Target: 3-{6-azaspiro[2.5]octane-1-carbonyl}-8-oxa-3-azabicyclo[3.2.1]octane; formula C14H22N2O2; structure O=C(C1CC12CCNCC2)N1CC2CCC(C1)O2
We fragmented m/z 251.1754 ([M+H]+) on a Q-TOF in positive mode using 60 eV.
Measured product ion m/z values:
high (>30%) at m/z 77.0387 79.0542 81.0697 96.0806 114.0916.
mid (5-30%) at m/z 67.0538 68.0494 80.0493 82.0290 82.0645 91.0548 93.0569 93.0701 94.0411 94.0655 95.0724 109.0649 110.0965 120.0814 140.0697.
CCS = 158.1
